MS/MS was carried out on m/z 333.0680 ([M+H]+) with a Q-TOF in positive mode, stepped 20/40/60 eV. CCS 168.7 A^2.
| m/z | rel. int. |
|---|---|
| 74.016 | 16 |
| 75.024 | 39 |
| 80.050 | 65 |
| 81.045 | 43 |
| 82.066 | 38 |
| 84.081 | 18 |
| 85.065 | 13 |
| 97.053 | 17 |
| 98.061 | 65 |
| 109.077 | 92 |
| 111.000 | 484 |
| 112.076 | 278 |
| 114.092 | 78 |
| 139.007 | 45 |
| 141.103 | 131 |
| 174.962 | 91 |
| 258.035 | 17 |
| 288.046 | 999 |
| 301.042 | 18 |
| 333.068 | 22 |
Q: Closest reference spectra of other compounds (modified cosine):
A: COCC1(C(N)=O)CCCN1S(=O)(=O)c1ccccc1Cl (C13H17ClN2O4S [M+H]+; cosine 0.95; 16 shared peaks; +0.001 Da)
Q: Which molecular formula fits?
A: C13H17ClN2O4S
Q: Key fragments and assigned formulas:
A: 288.046 C12H15ClNO3S+, 141.103 C7H13N2O+, 112.076 C6H10NO+, 111.000 C6H4Cl+, 109.077 C6H9N2+
Q: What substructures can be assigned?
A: amide; methoxy; sulfonamide; benzene ring; pyrrolidine; aryl chloride
Q: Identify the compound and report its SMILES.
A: COCC1(C(N)=O)CCCN1S(=O)(=O)c1ccc(Cl)cc1
